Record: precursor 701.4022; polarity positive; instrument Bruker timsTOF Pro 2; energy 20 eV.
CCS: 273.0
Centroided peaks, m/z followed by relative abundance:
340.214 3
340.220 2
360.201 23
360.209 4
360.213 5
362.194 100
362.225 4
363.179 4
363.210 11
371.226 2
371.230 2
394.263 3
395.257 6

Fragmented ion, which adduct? [2M+Na]+. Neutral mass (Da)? 339.2059. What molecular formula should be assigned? C19H25N5O. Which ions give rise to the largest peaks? 362.194 C19H25N5NaO+. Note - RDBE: 10.
